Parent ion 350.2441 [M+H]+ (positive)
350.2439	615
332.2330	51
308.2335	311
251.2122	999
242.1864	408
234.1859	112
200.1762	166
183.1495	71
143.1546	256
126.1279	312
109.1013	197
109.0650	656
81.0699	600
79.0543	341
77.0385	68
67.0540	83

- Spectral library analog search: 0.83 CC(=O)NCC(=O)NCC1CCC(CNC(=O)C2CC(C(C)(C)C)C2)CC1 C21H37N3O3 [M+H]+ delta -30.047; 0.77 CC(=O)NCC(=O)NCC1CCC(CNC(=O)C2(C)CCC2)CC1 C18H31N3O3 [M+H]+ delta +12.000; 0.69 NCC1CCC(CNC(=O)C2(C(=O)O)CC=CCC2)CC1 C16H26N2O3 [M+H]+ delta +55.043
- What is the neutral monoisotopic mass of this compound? 349.2365
- Formula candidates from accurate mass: C19H31N3O3 (+0.8 ppm), C12H28FN9O2 (+5.2 ppm), C15H35N5S2 (+9.8 ppm); 17 CHNOPSFCl formulas within 10 ppm
- Formula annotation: C19H31N3O3
- Formula, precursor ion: C19H32N3O3+
- Structure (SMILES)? C(NC(C)=O)C(=O)NCC1CCC(CNC(=O)C2CC23CCC3)CC1
- Which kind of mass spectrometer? Bruker timsTOF Pro 2
- Collision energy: 20/40/60 eV combined
- CCS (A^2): 184.2
